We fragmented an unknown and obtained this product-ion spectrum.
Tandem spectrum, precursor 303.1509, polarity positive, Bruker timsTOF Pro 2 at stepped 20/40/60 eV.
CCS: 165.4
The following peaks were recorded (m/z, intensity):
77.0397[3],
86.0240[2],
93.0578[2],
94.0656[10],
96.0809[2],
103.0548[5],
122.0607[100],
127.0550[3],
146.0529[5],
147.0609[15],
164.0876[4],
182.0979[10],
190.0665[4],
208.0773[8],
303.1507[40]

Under [M+H]+, neutral M equals 303.1509 - 1.0073 = 302.1436 Da.
Filtering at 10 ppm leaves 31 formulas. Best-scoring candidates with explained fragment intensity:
C17H19FN2O2 +1.9 ppm, 100%
C12H20ClFN6 +4.7 ppm, 84%
C10H16F2N8O +7.0 ppm, 92%
Consensus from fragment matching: C17H19FN2O2 (+1.9 ppm error, RDBE 9).
Fragment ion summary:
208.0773 C11H11FNO2+, loss of C6H9N
182.0979 C10H13FNO+, loss of C7H7NO
164.0876 C10H11FN+, loss of C7H9NO2
147.0609 C10H8F+, loss of C7H12N2O2
146.0529 C10H7F+, loss of C7H13N2O2
103.0548 C8H7+, loss of C9H13FN2O2
94.0656 C6H8N+, loss of C11H12FNO2
Fragment-to-structure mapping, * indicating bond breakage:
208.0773 *C(=O)N1CC(O)CC1c1cccc(F)c1
182.0979 *N1CC(O)CC1c1cccc(F)c1
164.0876 *C1CC(c2cccc(F)c2)N(*)C1
94.0656 *c1[nH]c(C)cc1C
Which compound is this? 1-(3,5-dimethyl-1H-pyrrole-2-carbonyl)-5-(3-fluorophenyl)pyrrolidin-3-ol, C17H19FN2O2, SMILES Cc1cc(C)c(C(=O)N2CC(O)CC2c2cccc(F)c2)[nH]1.
